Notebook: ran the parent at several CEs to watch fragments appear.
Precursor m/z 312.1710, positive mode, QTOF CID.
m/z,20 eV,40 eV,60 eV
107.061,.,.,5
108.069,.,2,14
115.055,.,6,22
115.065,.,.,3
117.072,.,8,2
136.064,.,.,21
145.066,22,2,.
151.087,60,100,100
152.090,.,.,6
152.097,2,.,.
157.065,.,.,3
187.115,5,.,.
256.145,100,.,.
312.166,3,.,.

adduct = [M+H-CH3OH]+
fragments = 151.087 C8H11N2O+; 145.066 C10H9O+; 136.064 C7H8N2O+; 115.055 C9H7+; 108.069 C6H8N2+
formula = C19H25N3O3
name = methyl 2-methyl-3-{[1-methyl-5-(propan-2-yl)-1H-pyrazol-3-yl]formamido}-3-phenylpropanoate
smiles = COC(=O)C(C)C(NC(=O)c1cc(C(C)C)n(C)n1)c1ccccc1
